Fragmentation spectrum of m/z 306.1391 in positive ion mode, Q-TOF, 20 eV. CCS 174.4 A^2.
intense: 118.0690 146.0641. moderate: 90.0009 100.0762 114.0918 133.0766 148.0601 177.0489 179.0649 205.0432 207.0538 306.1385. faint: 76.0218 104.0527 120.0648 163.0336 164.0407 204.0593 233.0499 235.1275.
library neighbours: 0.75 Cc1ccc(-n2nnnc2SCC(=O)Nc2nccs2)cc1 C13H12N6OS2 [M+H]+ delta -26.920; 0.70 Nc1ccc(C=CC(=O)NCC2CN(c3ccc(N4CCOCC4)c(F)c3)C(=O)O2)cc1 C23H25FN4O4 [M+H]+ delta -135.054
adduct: [M+H]+
formula: C14H19N5OS
fragments: 146.0641 C6H12NOS+, 118.0690 C5H12NS+, 90.0009 C2H4NOS+
smiles: CCC(C)NC(=O)CSc1nnnn1-c1ccc(C)cc1
